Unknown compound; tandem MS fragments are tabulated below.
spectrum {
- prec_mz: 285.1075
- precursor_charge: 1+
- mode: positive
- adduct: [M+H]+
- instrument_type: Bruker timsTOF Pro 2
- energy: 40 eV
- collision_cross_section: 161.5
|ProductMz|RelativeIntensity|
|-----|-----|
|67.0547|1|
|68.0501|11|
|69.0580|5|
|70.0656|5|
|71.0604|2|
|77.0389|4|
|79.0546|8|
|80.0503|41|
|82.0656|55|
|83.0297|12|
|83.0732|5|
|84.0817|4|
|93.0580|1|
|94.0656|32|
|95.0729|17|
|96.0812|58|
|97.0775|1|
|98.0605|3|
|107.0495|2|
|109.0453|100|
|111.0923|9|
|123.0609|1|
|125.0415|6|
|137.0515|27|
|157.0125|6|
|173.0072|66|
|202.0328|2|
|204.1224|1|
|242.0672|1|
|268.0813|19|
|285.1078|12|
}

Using [M+H]+, the arithmetic 285.1075 - 1.0073 gives 284.1002 Da for M.
At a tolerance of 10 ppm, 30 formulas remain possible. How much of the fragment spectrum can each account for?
C11H11F3N6 +1.7 ppm, 99%
C8H12F4N6O -2.3 ppm, 81%
C13H17FN2O2S +2.6 ppm, 99%
C16H16N2OS +6.7 ppm, 94%
C8H20N4O3S2 +8.9 ppm, 81%
Fragments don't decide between C13H17FN2O2S and C11H11F3N6 here. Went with C13H17FN2O2S (+2.6 ppm, RDBE 6).
Interpretation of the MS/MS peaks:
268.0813 C13H15FNO2S+, loss of ammonia (H3N)
173.0072 C7H6FO2S+, loss of C6H12N2
111.0923 C6H11N2+, loss of C7H7FO2S
109.0453 C7H6F+, loss of C6H12N2O2S; fluorobenzyl
96.0812 C6H10N+, loss of C7H8FNO2S
95.0729 C6H9N+, loss of C7H9FNO2S
94.0656 C6H8N+, loss of C7H10FNO2S
82.0656 C5H8N+, loss of C8H10FNO2S
68.0501 C4H6N+, loss of C9H12FNO2S
Answer: C13H17FN2O2S, Cc1cccc(F)c1S(=O)(=O)N1CCC2CNCC21
